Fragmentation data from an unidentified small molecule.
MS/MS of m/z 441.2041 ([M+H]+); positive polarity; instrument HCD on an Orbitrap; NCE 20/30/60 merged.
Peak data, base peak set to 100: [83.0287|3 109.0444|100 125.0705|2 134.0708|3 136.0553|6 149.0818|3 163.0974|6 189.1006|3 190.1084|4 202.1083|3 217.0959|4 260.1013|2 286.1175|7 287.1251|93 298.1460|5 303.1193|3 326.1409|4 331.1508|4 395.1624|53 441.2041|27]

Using [M+H]+, the arithmetic 441.2041 - 1.0073 gives 440.1968 Da for M.
Entry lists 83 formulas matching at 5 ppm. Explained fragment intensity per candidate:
C22H25FN6O3 -0.9 ppm, 100%
C13H27F2N10O3P -1.1 ppm, 99%
C16H26FN10O2P +1.5 ppm, 100%
Explained-intensity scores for C22H25FN6O3 and C16H26FN10O2P are indistinguishable; the molecular formula is C22H25FN6O3 (-0.9 ppm, RDBE 13).
Identify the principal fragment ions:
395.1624 C20H20FN6O2+, loss of ethanol (C2H6O)
331.1508 C15H19N6O3+, loss of C7H7F
303.1193 C13H15N6O3+, loss of C9H11F
287.1251 C13H15N6O2+, loss of C9H11FO
109.0444 C7H6F+, loss of C15H20N6O3; fluorobenzyl
Assign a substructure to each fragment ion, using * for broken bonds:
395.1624 *CCn1c(=O)c2c(nc(-n3nc(C)cc3C)n2Cc2ccccc2F)n(C)c1=O
331.1508 *n1c(-n2nc(C)cc2C)nc2c1c(=O)n(CCOCC)c(=O)n2C
303.1193 *OCCn1c(=O)c2c(nc(-n3nc(C)cc3C)n2*)n(C)c1=O
109.0444 *Cc1ccccc1F
Output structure CCOCCn1c(=O)c2c(nc(-n3nc(C)cc3C)n2Cc2ccccc2F)n(C)c1=O, formula C22H25FN6O3.
